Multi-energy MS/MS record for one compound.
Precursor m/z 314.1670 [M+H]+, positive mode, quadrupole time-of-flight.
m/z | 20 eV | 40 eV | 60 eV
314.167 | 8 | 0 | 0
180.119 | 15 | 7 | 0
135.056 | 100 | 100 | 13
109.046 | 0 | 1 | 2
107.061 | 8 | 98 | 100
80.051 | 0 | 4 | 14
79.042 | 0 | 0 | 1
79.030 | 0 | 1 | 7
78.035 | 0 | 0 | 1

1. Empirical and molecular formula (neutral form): C18H20FN3O
2. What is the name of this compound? 1-{3-[(4-fluorophenyl)methyl]pyrrolidin-1-yl}-3-(pyrimidin-4-yl)propan-1-one
3. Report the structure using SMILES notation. O=C(CCc1ccncn1)N1CCC(Cc2ccc(F)cc2)C1
